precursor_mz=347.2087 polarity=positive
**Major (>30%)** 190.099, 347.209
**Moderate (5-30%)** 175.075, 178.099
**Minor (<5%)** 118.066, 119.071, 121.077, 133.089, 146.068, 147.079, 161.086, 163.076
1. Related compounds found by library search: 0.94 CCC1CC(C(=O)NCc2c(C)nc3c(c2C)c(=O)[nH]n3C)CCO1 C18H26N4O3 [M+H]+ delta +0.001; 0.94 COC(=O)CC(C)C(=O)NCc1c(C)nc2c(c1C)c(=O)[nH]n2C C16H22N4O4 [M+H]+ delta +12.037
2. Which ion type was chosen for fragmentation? [M+H]+
3. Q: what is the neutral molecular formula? C18H26N4O3
4. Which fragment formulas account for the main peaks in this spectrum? 190.099 C10H12N3O+; 178.099 C9H12N3O+
5. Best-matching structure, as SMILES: c1(=O)[nH]n(C)c2nc(C)c(CNC(=O)COC3CCCCC3)c(C)c12
6. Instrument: Bruker timsTOF Pro 2
7. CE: 20/40/60 eV combined
8. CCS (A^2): 192.1
